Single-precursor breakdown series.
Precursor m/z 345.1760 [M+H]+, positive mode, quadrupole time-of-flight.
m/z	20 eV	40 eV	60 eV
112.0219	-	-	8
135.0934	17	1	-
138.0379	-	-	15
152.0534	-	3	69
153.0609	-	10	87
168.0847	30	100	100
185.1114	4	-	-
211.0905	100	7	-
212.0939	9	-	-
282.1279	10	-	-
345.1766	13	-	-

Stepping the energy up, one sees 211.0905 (C10H15N2OS+) lose its lead to 168.0847 (C9H14NS+).
Predicted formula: C15H25FN4O2S
Annotated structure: CC(NC(=O)NC(C)c1nc(C(C)(C)C)cs1)C(=O)NCCF
